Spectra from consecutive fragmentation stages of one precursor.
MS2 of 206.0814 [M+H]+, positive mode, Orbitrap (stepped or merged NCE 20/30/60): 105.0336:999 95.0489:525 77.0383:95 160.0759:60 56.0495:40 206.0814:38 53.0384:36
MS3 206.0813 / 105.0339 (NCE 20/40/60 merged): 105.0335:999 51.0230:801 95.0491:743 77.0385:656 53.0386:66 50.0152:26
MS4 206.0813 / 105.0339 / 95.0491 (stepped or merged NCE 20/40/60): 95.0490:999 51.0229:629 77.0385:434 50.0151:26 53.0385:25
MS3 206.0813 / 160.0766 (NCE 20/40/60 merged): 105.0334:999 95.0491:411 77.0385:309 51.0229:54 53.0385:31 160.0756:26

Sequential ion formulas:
C11H12NO3+, minus C4H7NO2 gives C7H5O+
C11H12NO3+, minus CH2O2 gives C10H10NO+
Q: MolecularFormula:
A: C11H11NO3
Q: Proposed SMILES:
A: O=C(O)C1CCN1C(=O)c1ccccc1
